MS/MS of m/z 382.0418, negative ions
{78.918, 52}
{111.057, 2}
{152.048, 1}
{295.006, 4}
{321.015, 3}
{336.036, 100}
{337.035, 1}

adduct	[M+HCOO]-
formula	C14H16BrN3O2
fragments	336.036 C14H15BrN3O2-; 78.918 Br-
neutral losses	CH2O2 (formic acid from the adduct) to 336.036
diagnostic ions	78.918 = bromide
smiles	c1(C(C)NC(=O)Nc2c(C)noc2C)ccccc1Br
name	1-[1-(2-bromophenyl)ethyl]-3-(3,5-dimethyl-1,2-oxazol-4-yl)urea
instrument	Bruker timsTOF Pro 2
collision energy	20 eV
ccs	181.1
